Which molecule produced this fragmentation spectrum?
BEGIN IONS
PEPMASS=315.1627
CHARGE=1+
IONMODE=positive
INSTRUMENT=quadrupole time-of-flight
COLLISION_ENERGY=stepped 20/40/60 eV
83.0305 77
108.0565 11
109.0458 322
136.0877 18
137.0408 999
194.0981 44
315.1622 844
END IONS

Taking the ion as [M+H]+, the neutral mass is 315.1627 - 1.0073 = 314.1554 Da.
The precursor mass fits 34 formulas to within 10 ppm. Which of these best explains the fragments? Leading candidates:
C14H20F2N4O2 0.0 ppm, 100%
C15H24FN2O2P -1.7 ppm, 100%
C16H24ClFN2O -2.2 ppm, 100%
C17H19FN4O +3.6 ppm, 100%
C14H23FN4OS -7.1 ppm, 100%
Tied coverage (C17H19FN4O / C14H20F2N4O2). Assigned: C17H19FN4O | +3.6 ppm | RDBE 10
Fragment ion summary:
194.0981 C11H13FNO+, loss of C6H7N3
137.0408 C8H6FO+, loss of C9H14N4
109.0458 C7H6F+, loss of C10H14N4O; fluorobenzyl
Cleavage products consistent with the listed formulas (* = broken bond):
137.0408 *C(=O)c1cc(C)ccc1F
109.0458 *c1cc(C)ccc1F
The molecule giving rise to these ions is c1c(C)ccc(F)c1C(=O)N1CCCN(c2ncccn2)CC1 (C17H19FN4O).
